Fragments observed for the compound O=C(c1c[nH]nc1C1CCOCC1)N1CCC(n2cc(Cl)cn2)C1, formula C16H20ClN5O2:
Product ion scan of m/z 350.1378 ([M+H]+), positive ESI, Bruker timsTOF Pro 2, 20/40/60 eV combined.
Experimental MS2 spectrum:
179.082 = 999 <C9H11N2O2+>; 172.064 = 822 <C7H11ClN3+>; 133.077 = 787 <C8H9N2+>; 350.138 = 389 <C16H21ClN5O2+>; 106.065 = 241 <C7H8N+>; 161.072 = 181 <C9H9N2O+>; 151.087 = 147 <C8H11N2O+>; 70.065 = 143 <C4H8N+>; 135.056 = 131 <C7H7N2O+>; 107.062 = 119; 118.053 = 112 <C7H6N2+>; 79.054 = 93; 80.050 = 74 <C5H6N+>; 109.040 = 68 <C5H5N2O+>; 116.050 = 62 <C8H6N+>
Collision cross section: 179.2
